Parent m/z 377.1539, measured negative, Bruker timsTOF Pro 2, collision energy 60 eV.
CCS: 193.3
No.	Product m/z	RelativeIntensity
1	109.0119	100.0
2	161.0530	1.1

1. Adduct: [M+HCOO]-
2. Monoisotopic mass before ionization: 332.1558
3. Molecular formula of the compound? C18H24N2O2S
4. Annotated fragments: 109.0119 C6H5S-
5. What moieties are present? amide; thioether; benzene ring; piperidine
6. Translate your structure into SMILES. C1(C(=O)N2CCCC(C(=O)NCCSc3ccccc3)C2)CC1
